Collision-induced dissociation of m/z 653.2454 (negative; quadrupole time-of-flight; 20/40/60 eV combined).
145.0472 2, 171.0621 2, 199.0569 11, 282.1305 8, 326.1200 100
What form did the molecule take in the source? [2M-H]-. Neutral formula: C19H18FNO3. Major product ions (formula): 326.1200 C19H17FNO3-; 282.1305 C18H17FNO-; 199.0569 C13H8FO-. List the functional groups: carboxylic acid; amide; benzene ring; piperidine; pyrrolidine; aryl fluoride. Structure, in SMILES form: O=C(O)C1C2CN(C(=O)CCc3ccc(F)c4ccccc34)CC21.
